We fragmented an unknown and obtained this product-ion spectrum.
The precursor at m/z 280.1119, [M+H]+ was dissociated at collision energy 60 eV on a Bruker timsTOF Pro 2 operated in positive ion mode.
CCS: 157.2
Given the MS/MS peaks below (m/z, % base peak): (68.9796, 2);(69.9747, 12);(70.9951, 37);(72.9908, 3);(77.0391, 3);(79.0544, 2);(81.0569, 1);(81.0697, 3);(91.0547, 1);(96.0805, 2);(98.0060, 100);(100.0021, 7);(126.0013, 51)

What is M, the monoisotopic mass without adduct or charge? 279.1041. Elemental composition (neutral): C13H17N3O2S. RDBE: 7. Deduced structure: Cc1cc(C(=O)N2CCC3NC(=O)CCC3C2)ns1.
